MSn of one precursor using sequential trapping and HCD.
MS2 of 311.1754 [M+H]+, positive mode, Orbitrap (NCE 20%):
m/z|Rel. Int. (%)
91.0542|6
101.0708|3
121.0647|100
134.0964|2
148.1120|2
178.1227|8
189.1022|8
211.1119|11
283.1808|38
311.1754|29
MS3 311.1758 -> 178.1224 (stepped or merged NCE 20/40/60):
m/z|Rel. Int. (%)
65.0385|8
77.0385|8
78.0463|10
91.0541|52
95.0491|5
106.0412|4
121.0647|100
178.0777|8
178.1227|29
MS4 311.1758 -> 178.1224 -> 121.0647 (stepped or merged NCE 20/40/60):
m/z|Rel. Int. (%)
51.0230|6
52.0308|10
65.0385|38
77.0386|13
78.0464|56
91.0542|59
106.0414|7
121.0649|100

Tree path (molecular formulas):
C19H23N2O2+ -(C8H7NO)-> C11H16NO+ -(C3H7N)-> C8H9O+
Give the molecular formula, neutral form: C19H22N2O2. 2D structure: COc1cccc(CN2CCN(Cc3ccccc3)C(=O)C2)c1.
